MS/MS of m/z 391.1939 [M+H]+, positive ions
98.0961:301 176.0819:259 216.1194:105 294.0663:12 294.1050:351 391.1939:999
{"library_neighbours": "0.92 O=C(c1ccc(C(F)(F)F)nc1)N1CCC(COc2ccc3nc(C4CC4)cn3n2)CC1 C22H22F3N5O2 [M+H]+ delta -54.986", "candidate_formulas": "C20H24F2N4O2 (-0.3 ppm), C12H28F2N6O4S (+1.4 ppm), C21H28FN2O2P (-1.6 ppm); 48 CHNOPSFCl formulas within 5 ppm", "formula": "C20H24F2N4O2", "fragments": "216.1194 C11H16F2NO+; 176.0819 C9H10N3O+; 98.0961 C6H12N+", "smiles": "C1CN(C(=O)C2CC(F)(F)C2)CCC1COc1ccc2nc(C3CC3)cn2n1", "instrument": "Orbitrap ID-X", "collision_energy": "20% (normalized)"}
